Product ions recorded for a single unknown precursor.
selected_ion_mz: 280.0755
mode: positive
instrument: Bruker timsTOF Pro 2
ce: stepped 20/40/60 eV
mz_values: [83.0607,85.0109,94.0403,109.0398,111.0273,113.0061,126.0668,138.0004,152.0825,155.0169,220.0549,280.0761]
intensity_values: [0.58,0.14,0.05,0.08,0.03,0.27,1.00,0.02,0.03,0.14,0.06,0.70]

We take [M+H]+, so the intact neutral weighs 280.0755 - 1.0073 = 279.0682 Da.
Of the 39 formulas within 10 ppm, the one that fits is C12H13N3O3S (+1.7 ppm, RDBE 8).
Fragment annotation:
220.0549 C10H10N3OS+, loss of acetic acid (C2H4O2)
155.0169 C7H7O2S+, loss of C5H7N3O
126.0668 C5H8N3O+, loss of C7H6O2S
109.0398 C5H5N2O+, loss of C7H9NO2S
94.0403 C4H4N3+, loss of C8H10O3S
85.0109 C4H5S+, loss of C8H9N3O3
83.0607 C4H7N2+, loss of C8H7NO3S
Result: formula C12H13N3O3S, SMILES c1ccsc1C(CC(=O)O)NC(=O)c1ccnn1C
